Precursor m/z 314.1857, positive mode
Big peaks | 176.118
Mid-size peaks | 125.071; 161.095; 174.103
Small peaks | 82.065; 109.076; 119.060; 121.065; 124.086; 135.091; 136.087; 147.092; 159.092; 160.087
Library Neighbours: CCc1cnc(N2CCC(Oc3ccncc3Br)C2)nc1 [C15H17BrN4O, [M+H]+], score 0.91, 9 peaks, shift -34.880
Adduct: [M+H]+
Candidate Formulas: C8H21F2N9O2 (-0.7 ppm), C18H23N3O2 (-1.9 ppm), C9H25FN7O2P (-2.3 ppm), C10H25ClFN7O (-2.8 ppm); 12 CHNOPSFCl formulas within 5 ppm
Formula: C18H23N3O2
Fragments: 176.118 C10H14N3+, 174.103 C10H12N3+, 161.095 C9H11N3+
Smiles: COc1ccc(C2CCCN2c2nc(C)cc(C)n2)c(OC)c1
Instrument: Orbitrap ID-X
Collision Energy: NCE 60
